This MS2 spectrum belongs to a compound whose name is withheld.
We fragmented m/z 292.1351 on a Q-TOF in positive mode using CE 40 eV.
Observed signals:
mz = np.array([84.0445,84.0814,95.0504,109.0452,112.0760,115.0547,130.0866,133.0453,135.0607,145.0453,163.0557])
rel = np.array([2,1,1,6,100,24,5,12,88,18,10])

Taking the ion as [M+H]+, the neutral mass is 292.1351 - 1.0073 = 291.1278 Da.
Filtering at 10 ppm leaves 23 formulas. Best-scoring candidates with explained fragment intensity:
C16H18FNO3 +2.6 ppm, 100%
C10H19FN5O2P +6.1 ppm, 85%
C9H15F2N7O2 +7.9 ppm, 86%
C11H16F3N5O -9.9 ppm, 74%
best_formula=C16H18FNO3 ppm_error=+2.6 rdbe=8
Identify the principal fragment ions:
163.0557 C10H8FO+, loss of C6H11NO2
145.0453 C10H6F+, loss of C6H13NO3
135.0607 C9H8F+, loss of C7H11NO3
133.0453 C9H6F+, loss of C7H13NO3
130.0866 C6H12NO2+, loss of C10H7FO
115.0547 C9H7+, loss of C7H12FNO3
112.0760 C6H10NO+, loss of C10H9FO2
109.0452 C7H6F+, loss of C9H13NO3; fluorobenzyl
Suggested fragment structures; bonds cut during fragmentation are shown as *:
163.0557 *C(=O)CC=Cc1ccc(F)cc1
135.0607 *CC=Cc1ccc(F)cc1
133.0453 *CC=Cc1ccc(F)cc1
130.0866 *NC1CCC(C(=O)O)C1
The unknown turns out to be (1R,3S)-3-[4-(4-fluorophenyl)but-3-enamido]cyclopentane-1-carboxylic acid; its formula is C16H18FNO3 and its SMILES is Fc1ccc(C=CCC(=O)NC2CCC(C(=O)O)C2)cc1.
